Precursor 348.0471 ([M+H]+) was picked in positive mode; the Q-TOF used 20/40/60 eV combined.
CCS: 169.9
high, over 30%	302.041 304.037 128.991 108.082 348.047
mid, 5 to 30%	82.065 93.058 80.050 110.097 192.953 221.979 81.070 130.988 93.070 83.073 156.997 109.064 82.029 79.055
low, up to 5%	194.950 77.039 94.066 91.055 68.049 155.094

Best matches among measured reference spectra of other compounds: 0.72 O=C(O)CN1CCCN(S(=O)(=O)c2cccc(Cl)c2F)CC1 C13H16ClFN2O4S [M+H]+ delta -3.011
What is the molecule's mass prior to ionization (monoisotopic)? 347.0394
What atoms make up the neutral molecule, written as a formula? C14H15ClFNO4S
Elemental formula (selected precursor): C14H16ClFNO4S+
Fragment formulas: 302.041 C13H14ClFNO2S+, 221.979 C7H6ClFNO2S+, 192.953 C6H3ClFO2S+, 128.991 C6H3ClF+, 110.097 C7H12N+, 93.070 C7H9+, 82.065 C5H8N+, 81.070 C6H9+
Can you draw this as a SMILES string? O=C(O)C1CC12CCN(S(=O)(=O)c1cc(F)ccc1Cl)CC2
